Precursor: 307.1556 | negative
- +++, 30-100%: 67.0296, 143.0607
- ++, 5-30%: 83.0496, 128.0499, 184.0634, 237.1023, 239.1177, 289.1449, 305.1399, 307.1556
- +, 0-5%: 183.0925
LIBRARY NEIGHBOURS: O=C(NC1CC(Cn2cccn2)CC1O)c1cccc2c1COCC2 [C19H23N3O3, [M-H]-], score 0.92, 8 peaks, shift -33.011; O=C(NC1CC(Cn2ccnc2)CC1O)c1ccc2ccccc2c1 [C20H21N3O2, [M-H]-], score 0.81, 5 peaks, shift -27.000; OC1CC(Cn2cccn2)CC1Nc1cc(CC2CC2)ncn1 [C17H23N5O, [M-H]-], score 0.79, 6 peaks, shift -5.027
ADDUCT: [M-H]-
CANDIDATE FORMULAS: C18H20N4O (-2.7 ppm), C10H22ClFN8 (-3.6 ppm), C15H29FOS2 (-4.9 ppm); 14 CHNOPSFCl formulas within 5 ppm
FORMULA: C18H20N4O
SMILES: OC1CC(Cn2cccn2)CC1Nc1ccnc2ccccc12
NAME: rac-(1R,2R)-4-[(1H-pyrazol-1-yl)methyl]-2-[(quinolin-4-yl)amino]cyclopentan-1-ol
INSTRUMENT: Orbitrap ID-X
COLLISION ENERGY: NCE 30
